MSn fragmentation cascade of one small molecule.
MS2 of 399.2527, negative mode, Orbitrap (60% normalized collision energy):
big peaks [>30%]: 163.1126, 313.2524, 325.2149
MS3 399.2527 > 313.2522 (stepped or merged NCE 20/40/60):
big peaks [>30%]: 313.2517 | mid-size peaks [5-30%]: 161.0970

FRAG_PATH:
C25H35O4- -(C3H2O3)-> C22H33O-
Adduct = [M-H]-
Formula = C25H36O4
Class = Lipids and lipid-like molecules > Steroids and steroid derivatives > Steroid acids
Np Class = Terpenoids > Triterpenoids
Smiles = CC(C(=O)O)C1CCC2(C)C3C(=O)C=C4C(CCC(=O)C4(C)C)C3(C)CCC12C
Reported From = Momordica charantia
